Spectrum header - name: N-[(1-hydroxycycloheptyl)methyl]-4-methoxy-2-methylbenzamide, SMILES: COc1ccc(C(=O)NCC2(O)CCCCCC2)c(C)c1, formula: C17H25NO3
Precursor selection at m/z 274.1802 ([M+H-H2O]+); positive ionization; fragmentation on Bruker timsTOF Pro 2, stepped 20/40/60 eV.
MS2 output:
# dominant
149.0602
# intermediate
77.0386 / 91.0546 / 121.0653 / 274.1805
# minor
67.0544 / 78.0462 / 106.0415 / 109.1014 / 123.0811 / 166.0864
